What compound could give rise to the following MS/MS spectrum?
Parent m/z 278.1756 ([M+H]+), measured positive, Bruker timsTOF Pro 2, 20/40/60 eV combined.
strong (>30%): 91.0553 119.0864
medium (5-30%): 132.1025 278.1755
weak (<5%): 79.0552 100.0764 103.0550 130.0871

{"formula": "C16H23NO3", "rdbe": "6", "groups": "amide, methoxy, benzene ring, pyrrolidine", "smiles": "COC1CN(C(=O)C(C)(C)c2ccccc2)CC1OC"}
